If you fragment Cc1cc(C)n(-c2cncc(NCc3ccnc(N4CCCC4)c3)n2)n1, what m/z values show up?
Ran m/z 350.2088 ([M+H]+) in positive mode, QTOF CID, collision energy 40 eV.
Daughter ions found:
>30%: [161.108,162.116]
5-30%: [133.076,350.209]
